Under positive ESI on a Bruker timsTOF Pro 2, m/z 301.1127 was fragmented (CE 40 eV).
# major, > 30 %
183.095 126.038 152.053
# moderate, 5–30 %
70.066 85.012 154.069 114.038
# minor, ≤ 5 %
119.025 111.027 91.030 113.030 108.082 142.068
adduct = [M+H]+
formula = C15H16N4OS
smiles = Cc1nc2c(s1)C(N(C)C(=O)c1ccc(C#N)[nH]1)CCC2
